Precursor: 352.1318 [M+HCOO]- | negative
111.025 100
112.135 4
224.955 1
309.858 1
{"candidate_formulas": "C15H18FN3O3 (+1.2 ppm), C11H22F4NO2P (+3.8 ppm), C23H17N (-8.1 ppm); 32 CHNOPSFCl formulas within 10 ppm", "formula": "C15H18FN3O3", "fragments": "111.025 C6H4FO-", "smiles": "Cc1cc(CNC(=O)NCC(C)Oc2cccc(F)c2)no1", "instrument": "Bruker timsTOF Pro 2", "collision_energy": "60 eV", "ccs": "187.4"}
